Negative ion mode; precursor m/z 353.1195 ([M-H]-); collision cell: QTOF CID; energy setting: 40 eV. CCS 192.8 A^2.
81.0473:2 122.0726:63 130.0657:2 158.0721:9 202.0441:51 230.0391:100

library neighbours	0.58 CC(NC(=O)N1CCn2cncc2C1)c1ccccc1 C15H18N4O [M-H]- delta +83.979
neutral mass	354.1263
formula	C17H18N6OS
fragments	230.0391 C11H8N3OS-, 202.0441 C10H8N3S-, 158.0721 C9H8N3-
groups	amide, benzene ring, pyrimidine
smiles	Cc1cccc(-c2nnc(Sc3cc(C)nc(C)n3)n2CC(N)=O)c1
name	2-{3-[(2,6-dimethylpyrimidin-4-yl)sulfanyl]-5-(3-methylphenyl)-4H-1,2,4-triazol-4-yl}acetamide
